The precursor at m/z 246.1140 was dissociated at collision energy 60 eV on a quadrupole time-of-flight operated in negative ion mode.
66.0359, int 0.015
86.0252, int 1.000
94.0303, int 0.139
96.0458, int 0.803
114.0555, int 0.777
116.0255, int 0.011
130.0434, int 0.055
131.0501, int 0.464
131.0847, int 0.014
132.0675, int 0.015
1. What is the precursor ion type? [M-H]-
2. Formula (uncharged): C14H17NO3
3. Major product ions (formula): 114.0555 C5H8NO2-; 96.0458 C5H6NO-; 86.0252 C3H4NO2-
4. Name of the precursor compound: 1-[2-(4-methylphenyl)acetamido]cyclobutane-1-carboxylic acid
5. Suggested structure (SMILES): C(C(=O)NC1(C(=O)O)CCC1)c1ccc(C)cc1
